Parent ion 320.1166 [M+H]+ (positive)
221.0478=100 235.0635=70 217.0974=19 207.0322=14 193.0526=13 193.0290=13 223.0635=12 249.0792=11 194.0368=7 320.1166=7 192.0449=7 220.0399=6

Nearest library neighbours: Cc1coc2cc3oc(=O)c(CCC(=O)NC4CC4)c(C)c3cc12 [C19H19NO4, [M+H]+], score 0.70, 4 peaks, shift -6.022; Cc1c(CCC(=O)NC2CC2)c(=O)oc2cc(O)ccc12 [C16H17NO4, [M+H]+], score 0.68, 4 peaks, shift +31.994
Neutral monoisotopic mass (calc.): 319.1088
Possible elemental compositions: C11H21ClF3N3S (-1.1 ppm), C13H21NO6S (+1.1 ppm), C16H18ClN3O2 (+1.8 ppm), C15H23Cl2NO2 (-4.0 ppm); 26 CHNOPSFCl formulas within 5 ppm
What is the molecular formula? C16H18ClN3O2
Annotated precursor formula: C16H19ClN3O2+
Determine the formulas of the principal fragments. 235.0635 C12H12ClN2O+; 223.0635 C11H12ClN2O+; 221.0478 C11H10ClN2O+; 207.0322 C10H8ClN2O+; 193.0526 C10H10ClN2+
Anyone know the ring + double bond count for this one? 9
Top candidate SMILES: COc1ccc2ncc(Cl)c(N(C)CC(=O)NC3CC3)c2c1
Which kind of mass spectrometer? Orbitrap ID-X
Which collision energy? 45% (normalized)
